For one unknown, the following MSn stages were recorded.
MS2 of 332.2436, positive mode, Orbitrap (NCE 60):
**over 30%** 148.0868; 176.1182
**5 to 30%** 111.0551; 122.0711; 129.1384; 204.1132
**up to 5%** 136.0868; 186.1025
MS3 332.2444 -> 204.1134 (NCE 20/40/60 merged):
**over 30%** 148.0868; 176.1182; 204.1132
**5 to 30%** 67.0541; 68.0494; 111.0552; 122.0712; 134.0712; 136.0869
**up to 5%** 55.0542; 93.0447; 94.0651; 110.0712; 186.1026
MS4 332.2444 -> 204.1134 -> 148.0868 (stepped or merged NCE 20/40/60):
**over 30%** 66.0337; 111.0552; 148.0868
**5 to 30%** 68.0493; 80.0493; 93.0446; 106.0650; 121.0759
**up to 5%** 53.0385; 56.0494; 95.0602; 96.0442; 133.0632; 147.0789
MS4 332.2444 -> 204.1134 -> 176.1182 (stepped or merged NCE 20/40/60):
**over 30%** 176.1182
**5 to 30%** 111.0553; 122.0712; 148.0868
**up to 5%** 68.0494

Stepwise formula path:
C18H30N5O+ -(C7H16N2)-> C11H14N3O+ -(C3H4O)-> C8H10N3+
C18H30N5O+ -(C7H16N2)-> C11H14N3O+ -(CO)-> C10H14N3+
ADDUCT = [M+H]+
FORMULA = C18H29N5O
NAME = 4-METHYL-2-[3-(4-PROPYLPIPERAZINE-1-CARBONYL)PIPERIDIN-1-YL]PYRIMIDINE
SMILES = CCCN1CCN(C(=O)C2CCCN(c3nccc(C)n3)C2)CC1
